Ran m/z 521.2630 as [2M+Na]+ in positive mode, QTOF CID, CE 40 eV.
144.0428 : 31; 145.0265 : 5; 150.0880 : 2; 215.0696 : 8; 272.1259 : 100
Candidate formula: C14H19NO3
Key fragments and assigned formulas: 272.1259 C14H19NNaO3+; 215.0696 C13H11O3+; 144.0428 C7H7NNaO+
Functional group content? carboxylic acid, amide, benzene ring
Structural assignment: O=C(O)C(C)(C)C(C)(C)NC(=O)c1ccccc1
